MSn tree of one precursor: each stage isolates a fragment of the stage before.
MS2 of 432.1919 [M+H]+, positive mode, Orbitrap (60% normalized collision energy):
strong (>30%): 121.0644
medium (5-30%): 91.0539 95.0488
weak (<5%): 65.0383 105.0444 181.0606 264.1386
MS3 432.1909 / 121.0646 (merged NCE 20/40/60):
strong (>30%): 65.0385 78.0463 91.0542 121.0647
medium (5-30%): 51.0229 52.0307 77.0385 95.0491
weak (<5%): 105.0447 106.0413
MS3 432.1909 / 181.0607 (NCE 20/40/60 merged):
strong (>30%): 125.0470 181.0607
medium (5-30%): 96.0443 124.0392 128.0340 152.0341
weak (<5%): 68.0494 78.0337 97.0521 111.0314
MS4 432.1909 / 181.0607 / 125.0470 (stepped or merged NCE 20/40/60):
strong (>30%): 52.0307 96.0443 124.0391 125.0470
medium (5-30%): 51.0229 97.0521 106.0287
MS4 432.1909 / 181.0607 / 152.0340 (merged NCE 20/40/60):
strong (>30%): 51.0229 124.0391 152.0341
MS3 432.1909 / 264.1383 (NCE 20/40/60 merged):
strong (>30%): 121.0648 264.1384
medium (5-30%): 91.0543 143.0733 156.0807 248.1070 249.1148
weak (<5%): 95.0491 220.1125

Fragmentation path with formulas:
C25H26N3O4+, minus C17H17N3O3 gives C8H9O+
C25H26N3O4+, minus C17H17NO gives C8H9N2O3+, minus C2H2NO gives C6H7NO2+
C25H26N3O4+, minus C17H17NO gives C8H9N2O3+, minus CH3N gives C7H6NO3+
{"formula": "C25H25N3O4", "smiles": "COc1cccc(COc2cn(C)c(C(=O)NCCc3c[nH]c4ccccc34)cc2=O)c1"}
